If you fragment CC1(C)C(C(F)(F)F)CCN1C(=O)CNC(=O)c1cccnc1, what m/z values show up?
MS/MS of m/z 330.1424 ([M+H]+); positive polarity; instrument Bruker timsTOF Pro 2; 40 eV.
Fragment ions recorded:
LARGE [>30%]: 135.056
MEDIUM [5-30%]: 106.029 [C6H4NO+] / 168.100 [C7H13F3N+] / 128.088 [C7H11FN+] / 107.061 [C6H7N2+]
SMALL [<5%]: 78.034 / 117.045 [C7H5N2+] / 108.044 [C6H6NO+] / 148.094 [C7H12F2N+] / 80.050 [C5H6N+] / 79.042 [C5H5N+]
Ion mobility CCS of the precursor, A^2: 184.7
